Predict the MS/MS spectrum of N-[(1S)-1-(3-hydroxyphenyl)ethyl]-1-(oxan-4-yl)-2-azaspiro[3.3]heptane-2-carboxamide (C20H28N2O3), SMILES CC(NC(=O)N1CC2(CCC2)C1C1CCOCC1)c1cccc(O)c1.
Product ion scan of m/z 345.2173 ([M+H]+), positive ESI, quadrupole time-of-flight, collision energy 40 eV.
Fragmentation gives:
77.0395 (151), 79.0551 (124), 83.0500 (180), 91.0546 (229), 93.0704 (360), 95.0859 (78), 103.0549 (152), 105.0706 (166), 119.0861 (136), 121.0653 (999), 121.1017 (128), 182.1547 (114)
